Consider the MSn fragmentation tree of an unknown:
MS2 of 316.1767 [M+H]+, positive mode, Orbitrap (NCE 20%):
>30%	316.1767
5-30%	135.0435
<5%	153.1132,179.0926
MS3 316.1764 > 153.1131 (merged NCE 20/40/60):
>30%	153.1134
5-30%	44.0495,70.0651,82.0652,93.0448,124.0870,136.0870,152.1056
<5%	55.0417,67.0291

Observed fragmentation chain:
C16H22N5O2+ -(C9H9NO2)-> C7H13N4+
1. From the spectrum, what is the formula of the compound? C16H21N5O2
2. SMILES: COc1ccc(C(=O)Nc2cnc(N(C)C)nc2N(C)C)cc1
